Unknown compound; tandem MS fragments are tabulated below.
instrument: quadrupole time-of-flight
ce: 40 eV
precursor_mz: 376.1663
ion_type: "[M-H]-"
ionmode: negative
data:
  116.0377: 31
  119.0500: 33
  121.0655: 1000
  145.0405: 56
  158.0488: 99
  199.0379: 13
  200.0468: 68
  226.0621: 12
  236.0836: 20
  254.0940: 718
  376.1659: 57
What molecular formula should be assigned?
C22H23N3O3
Substructures:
amide, benzene ring, piperidine
Connectivity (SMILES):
Cc1ccc(OC2CCN(C(=O)c3n[nH]c4ccccc4c3=O)CC2)cc1C
